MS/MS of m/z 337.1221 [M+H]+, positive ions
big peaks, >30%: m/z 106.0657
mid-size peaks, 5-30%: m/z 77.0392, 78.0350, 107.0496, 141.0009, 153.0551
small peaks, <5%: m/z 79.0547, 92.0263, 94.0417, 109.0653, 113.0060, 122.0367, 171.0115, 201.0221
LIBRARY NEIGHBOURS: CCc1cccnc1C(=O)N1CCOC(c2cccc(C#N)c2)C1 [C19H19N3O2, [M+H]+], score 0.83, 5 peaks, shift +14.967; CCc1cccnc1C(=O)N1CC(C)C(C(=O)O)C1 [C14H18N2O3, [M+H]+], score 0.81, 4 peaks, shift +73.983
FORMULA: C16H20N2O4S
GROUPS: methoxy; sulfonamide; benzene ring; pyridine
SMILES: COc1cccc(OC)c1S(=O)(=O)N(C)C(C)c1ccccn1
INSTRUMENT: Bruker timsTOF Pro 2
COLLISION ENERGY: 40 eV
CCS: 172.3
